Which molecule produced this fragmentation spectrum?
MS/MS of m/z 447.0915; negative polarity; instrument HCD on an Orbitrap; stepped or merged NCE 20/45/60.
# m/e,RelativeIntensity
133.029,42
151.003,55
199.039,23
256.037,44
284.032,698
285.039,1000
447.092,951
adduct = [M-H]-
neutral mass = 448.1006
precursor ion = C21H19O11-
fragments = 285.039 C15H9O6-, 284.032 C15H8O6-, 256.037 C14H8O5-, 151.003 C7H3O4-, 133.029 C8H5O2-
neutral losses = C6H10O5 (an anhydrohexose) to 285.039
diagnostic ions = 151.003 = flavonoid A-ring RDA ion (1,3A-)
formula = C21H20O11
rdbe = 12
class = Flavonoids / Flavonoid glycosides
np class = Shikimates and Phenylpropanoids / Flavonoids
groups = phenol, alcohol, glycoside, benzene ring
name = Cynaroside
smiles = O=c1cc(-c2ccc(O)c(O)c2)oc2cc(OC3OC(CO)C(O)C(O)C3O)cc(O)c12
